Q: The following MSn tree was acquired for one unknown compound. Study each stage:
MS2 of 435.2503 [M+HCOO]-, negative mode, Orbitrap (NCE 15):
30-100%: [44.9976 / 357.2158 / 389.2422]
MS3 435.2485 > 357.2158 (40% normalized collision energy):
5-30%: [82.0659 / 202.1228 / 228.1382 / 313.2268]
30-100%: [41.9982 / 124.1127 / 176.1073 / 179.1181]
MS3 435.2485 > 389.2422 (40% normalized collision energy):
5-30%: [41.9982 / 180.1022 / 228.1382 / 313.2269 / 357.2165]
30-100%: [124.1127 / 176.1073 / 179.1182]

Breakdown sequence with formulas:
C23H35N2O6- -(CH2O2)-> C22H33N2O4-
formula	C22H34N2O4
smiles	COC(=O)C(CC(C)C)NC(=O)CCCNC(=O)c1ccc(C(C)(C)C)cc1
